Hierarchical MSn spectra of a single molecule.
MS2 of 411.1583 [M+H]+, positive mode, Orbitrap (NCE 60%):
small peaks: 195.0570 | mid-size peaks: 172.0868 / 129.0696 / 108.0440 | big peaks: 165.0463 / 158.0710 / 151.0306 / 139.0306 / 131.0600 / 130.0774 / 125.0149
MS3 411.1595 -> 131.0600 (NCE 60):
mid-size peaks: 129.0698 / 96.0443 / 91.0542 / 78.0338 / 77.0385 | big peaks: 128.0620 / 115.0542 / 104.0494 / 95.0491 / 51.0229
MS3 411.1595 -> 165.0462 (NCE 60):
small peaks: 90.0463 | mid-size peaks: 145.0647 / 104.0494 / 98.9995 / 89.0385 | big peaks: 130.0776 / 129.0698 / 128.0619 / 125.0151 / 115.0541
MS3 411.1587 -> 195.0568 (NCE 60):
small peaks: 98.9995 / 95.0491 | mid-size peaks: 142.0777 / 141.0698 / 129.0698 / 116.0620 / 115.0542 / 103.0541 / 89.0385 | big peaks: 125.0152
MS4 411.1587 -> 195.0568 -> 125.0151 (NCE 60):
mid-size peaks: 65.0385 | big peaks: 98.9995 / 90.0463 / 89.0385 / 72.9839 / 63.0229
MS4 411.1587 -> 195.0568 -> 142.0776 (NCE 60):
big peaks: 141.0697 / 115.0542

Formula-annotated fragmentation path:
C22H24ClN4O2+ -(C12H14N4O2)-> C10H10Cl+
C22H24ClN4O2+ -(C11H12N4O)-> C11H12ClO+ -(C4H6O)-> C7H6Cl+
C22H24ClN4O2+ -(C11H12N4O)-> C11H12ClO+ -(ClH2O)-> C11H10+
FORMULA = C22H23ClN4O2
SMILES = Cc1nccn1-c1ncccc1CNC(=O)C1(c2ccccc2Cl)CCOCC1
